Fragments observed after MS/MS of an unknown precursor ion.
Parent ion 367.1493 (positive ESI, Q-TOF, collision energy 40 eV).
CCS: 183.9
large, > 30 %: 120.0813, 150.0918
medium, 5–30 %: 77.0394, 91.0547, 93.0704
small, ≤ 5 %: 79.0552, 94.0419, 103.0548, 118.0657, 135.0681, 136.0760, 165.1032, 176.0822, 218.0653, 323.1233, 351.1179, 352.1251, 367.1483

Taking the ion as [M+H]+, the neutral mass is 367.1493 - 1.0073 = 366.1420 Da.
Within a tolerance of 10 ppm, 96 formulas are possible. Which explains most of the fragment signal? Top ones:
C16H17F3N6O +1.2 ppm, 100%
C17H22N2O7 -1.9 ppm, 100%
C14H22N8S2 +3.1 ppm, 100%
C16H17F3N6O or C17H22N2O7? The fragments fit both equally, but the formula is C16H17F3N6O (+1.2 ppm, RDBE 10).
Main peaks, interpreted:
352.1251 C15H15F3N6O+, loss of a methyl radical (CH3)
218.0653 C7H7F3N5+, loss of C9H11NO
150.0918 C9H12NO+, loss of C7H6F3N5
120.0813 C8H10N+, loss of C8H8F3N5O
91.0547 C7H7+, loss of C9H11F3N6O
Likely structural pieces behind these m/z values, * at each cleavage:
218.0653 *N(C)c1cc(C(F)(F)F)nc2ncnn12
150.0918 *Cc1ncc(C)c(OC)c1C
120.0813 *Cc1ncc(C)c(*)c1C
Pretty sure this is c1nc2nc(C(F)(F)F)cc(N(C)Cc3ncc(C)c(OC)c3C)n2n1 - formula checks out as C16H17F3N6O.
Other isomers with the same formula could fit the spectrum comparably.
